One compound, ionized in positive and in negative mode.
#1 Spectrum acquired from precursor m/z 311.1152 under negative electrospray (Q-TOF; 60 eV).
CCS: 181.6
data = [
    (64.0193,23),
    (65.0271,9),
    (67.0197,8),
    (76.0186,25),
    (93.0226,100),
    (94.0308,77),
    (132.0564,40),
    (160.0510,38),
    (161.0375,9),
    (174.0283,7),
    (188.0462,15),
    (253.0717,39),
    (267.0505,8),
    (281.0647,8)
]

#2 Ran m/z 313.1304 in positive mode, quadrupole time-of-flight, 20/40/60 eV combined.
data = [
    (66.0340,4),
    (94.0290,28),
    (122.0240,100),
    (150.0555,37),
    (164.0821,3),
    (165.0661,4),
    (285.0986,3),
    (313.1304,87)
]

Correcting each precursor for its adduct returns 312.1225 from 311.1152 as [M-H]-; 312.1231 from 313.1304 as [M+H]+.
Neutral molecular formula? C16H16N4O3. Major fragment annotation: from the [M-H]- precursor, 253.0717 C13H9N4O2-; 160.0510 C8H6N3O-; 132.0564 C7H6N3-; 94.0308 C5H4NO-; 76.0186 C5H2N-. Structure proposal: CCOc1ccc(C(=O)Nc2cc(-c3ccco3)nn2C)cn1.
